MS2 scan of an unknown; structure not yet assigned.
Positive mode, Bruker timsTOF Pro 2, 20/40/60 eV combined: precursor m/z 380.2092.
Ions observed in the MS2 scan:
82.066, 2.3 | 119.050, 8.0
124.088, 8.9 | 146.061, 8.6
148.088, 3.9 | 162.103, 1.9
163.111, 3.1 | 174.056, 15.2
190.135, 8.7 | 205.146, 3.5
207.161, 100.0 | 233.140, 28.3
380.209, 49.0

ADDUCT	[M+H]+
FORMULA	C21H25N5O2
SMILES	c1(OC)ccc2[nH]c(C(=O)N3CCC(c4nnc5n4CCCC5)CC3)cc2c1
NAME	5-methoxy-2-(4-{5H,6H,7H,8H-[1,2,4]triazolo[4,3-a]pyridin-3-yl}piperidine-1-carbonyl)-1H-indole
